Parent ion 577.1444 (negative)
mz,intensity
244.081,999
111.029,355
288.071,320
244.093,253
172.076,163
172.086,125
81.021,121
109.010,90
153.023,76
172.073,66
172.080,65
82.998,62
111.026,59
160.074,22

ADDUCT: [2M-H]-
FORMULA: C15H15NO3S
PRECURSOR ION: C30H29N2O6S2-
FRAGMENTS: 288.071 C15H14NO3S-, 244.081 C14H14NOS-, 172.076 C11H10NO-, 111.029 C6H7S-, 109.010 C6H5S-
SMILES: O=C(CCc1cccs1)NC(C(=O)O)c1ccccc1
NAME: (2S)-2-phenyl-2-[3-(thiophen-2-yl)propanamido]acetic acid
INSTRUMENT: Bruker timsTOF Pro 2
COLLISION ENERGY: 20/40/60 eV combined
